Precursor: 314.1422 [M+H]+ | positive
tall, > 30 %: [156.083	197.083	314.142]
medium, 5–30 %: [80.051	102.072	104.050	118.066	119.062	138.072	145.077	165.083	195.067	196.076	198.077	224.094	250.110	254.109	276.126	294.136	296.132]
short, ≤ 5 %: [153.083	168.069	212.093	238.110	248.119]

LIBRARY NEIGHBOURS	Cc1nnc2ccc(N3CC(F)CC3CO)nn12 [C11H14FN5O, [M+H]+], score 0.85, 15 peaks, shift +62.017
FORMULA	C16H16FN5O
FRAGMENTS	294.136 C16H16N5O+; 198.077 C10H8N5+; 118.066 C5H9FNO+
NEUTRAL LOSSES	FH (hydrogen fluoride) to 294.136
GROUPS	alcohol; benzene ring; pyrrolidine
SMILES	OCC1CC(F)CN1c1ccc2nnc(-c3ccccc3)n2n1
INSTRUMENT	Bruker timsTOF Pro 2
COLLISION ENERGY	40 eV
CCS	172.0
